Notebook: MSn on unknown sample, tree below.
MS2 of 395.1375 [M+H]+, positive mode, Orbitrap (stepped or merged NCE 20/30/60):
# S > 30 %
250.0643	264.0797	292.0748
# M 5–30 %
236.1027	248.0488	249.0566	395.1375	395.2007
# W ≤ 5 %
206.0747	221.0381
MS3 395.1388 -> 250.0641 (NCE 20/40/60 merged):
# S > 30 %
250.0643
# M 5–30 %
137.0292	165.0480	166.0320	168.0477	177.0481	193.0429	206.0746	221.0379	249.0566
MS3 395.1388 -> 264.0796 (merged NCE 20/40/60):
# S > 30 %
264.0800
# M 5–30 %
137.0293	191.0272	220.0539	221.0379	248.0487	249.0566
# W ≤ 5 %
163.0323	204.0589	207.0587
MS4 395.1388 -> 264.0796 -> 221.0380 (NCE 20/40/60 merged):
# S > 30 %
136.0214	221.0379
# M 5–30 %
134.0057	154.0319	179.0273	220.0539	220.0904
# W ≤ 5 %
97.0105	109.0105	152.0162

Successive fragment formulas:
C17H23N4O5S+ -(C6H11NO3)-> C11H12N3O2S+
C17H23N4O5S+ -(C5H9NO3)-> C12H14N3O2S+ -(C2H5N)-> C10H9N2O2S+
Q: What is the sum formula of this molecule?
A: C17H22N4O5S
Q: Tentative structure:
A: CCOC(=O)CNC(=O)CSc1c(CC)cnc2c1c(=O)n(C)c(=O)n2C
